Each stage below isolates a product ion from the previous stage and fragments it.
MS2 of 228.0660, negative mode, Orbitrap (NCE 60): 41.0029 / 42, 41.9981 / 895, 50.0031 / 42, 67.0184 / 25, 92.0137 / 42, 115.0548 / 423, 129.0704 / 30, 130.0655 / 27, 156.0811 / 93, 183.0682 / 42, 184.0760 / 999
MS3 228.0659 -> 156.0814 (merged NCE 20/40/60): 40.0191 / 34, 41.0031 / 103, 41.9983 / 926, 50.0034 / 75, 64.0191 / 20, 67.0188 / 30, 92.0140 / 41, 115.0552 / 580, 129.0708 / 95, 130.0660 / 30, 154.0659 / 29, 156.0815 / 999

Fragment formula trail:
C13H10NO3- -(C2O3)-> C11H10N-
Which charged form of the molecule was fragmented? [M-H]-
Identify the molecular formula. C13H11NO3
What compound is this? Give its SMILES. O=c1[nH]c(-c2cccc(C)c2)ccc1C(=O)O
